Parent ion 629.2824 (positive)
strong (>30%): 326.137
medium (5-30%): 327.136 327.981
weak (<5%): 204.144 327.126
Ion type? [2M+Na]+
Empirical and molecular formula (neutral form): C17H21NO4
Report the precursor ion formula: C34H42N2NaO8+
Label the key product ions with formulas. 326.137 C17H21NNaO4+
Instrument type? Bruker timsTOF Pro 2
Energy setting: 20 eV
CCS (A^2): 232.3
